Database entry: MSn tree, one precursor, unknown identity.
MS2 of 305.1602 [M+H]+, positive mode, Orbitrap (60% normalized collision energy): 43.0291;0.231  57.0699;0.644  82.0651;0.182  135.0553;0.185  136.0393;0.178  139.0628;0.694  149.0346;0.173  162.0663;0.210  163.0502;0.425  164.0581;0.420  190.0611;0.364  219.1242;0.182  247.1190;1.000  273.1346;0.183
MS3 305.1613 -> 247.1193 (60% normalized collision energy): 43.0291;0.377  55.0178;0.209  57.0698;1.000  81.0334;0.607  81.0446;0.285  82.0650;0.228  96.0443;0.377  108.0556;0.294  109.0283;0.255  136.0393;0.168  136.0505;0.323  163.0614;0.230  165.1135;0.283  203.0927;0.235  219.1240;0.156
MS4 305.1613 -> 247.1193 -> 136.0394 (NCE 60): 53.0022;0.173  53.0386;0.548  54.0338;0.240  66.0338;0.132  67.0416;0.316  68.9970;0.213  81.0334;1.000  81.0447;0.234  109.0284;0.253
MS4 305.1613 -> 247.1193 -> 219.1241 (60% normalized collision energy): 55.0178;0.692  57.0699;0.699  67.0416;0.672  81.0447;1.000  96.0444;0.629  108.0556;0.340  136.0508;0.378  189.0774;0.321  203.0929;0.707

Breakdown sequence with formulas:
C15H21N4O3+ -(C3H6O)-> C12H15N4O2+ -(C5H9N3)-> C7H6NO2+
C15H21N4O3+ -(C3H6O)-> C12H15N4O2+ -(CO)-> C11H15N4O+
Formula: C15H20N4O3. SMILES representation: COc1ccc(OC)c(Nc2nc(=O)c(C(C)(C)C)n[nH]2)c1.
